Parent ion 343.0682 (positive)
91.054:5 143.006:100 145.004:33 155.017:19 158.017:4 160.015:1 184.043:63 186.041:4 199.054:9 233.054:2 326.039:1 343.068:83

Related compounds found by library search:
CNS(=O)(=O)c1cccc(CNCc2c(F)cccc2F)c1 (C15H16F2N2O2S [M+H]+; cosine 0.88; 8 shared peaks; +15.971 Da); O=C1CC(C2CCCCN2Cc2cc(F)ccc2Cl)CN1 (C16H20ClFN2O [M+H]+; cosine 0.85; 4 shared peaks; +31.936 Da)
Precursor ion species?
[M+H]+
Formula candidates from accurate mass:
C15H16ClFN2O2S (+1.2 ppm), C11H15FO11 (+3.2 ppm), C10H16F2N4O3S2 (-6.6 ppm), C12H20ClO7P (-7.6 ppm); 118 CHNOPSFCl formulas within 10 ppm
What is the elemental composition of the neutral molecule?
C15H16ClFN2O2S
What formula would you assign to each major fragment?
184.043 C8H10NO2S+; 158.017 C7H6ClFN+; 155.017 C7H7O2S+; 143.006 C7H5ClF+; 91.054 C7H7+
For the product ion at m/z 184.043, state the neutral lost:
C7H7ClFN
Which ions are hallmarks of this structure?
91.054 = benzyl/tropylium
Identify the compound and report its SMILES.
c1(Cl)cccc(F)c1CNCc1cccc(S(=O)(=O)NC)c1
Instrument:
Bruker timsTOF Pro 2
Which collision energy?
20 eV
Collision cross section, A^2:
177.2
